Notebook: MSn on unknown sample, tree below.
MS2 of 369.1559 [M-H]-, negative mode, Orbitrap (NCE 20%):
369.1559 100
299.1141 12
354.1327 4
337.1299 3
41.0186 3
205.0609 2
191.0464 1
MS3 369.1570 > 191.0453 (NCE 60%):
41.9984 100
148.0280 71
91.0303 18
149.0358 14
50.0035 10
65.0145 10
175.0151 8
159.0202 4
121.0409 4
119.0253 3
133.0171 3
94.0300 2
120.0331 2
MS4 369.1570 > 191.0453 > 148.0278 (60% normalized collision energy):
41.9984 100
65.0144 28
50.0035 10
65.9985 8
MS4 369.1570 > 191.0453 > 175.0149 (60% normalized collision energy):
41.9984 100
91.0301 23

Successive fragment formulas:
C19H21N4O4- -(C10H14N2O)-> C9H7N2O3- -(C2H3O)-> C7H4N2O2-
C19H21N4O4- -(C10H14N2O)-> C9H7N2O3- -(CH4)-> C8H3N2O3-
Formula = C19H22N4O4
Smiles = O=C(Nc1cc(NC(C)=O)ccc1OC)c1ccnc(NC(=O)C(C)C)c1
